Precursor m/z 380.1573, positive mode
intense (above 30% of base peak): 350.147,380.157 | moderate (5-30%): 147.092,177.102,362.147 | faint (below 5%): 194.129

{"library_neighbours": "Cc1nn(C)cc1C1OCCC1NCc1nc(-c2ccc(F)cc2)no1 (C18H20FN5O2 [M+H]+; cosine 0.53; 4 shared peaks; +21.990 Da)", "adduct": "[M+H]+", "candidate_formulas": "C19H20F3N3O2 (-1.9 ppm), C14H26N3O7P (-2.1 ppm), C15H26ClN3O6 (-2.6 ppm), C14H26FN5O2S2 (-3.1 ppm), C20H24F2NO2P (-3.3 ppm); 50 CHNOPSFCl formulas within 5 ppm", "formula": "C19H20F3N3O2", "neutral_losses": "H2O (water) to 362.147; CH2O (formaldehyde) to 350.147", "smiles": "O=C(Cc1ccc(C(F)(F)F)cc1)N1CCc2[nH]cnc2C12CCOCC2", "instrument": "Orbitrap ID-X", "collision_energy": "NCE 20"}
